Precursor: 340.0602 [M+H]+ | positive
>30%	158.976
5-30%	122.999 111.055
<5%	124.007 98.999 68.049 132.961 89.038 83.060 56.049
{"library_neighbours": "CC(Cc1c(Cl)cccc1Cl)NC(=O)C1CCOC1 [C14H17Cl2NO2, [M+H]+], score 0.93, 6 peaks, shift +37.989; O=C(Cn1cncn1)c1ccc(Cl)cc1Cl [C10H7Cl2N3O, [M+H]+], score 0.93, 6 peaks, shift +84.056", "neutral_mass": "339.0541", "formula": "C15H15Cl2N3O2", "fragments": "158.976 C7H5Cl2+, 124.007 C7H5Cl+, 122.999 C7H4Cl+, 111.055 C5H7N2O+", "groups": "amide, methoxy, benzene ring, pyrimidine, aryl chloride", "smiles": "c1(OC)nccc(C(=O)N(CC)Cc2ccc(Cl)c(Cl)c2)n1", "instrument": "Orbitrap ID-X", "collision_energy": "NCE 60%"}
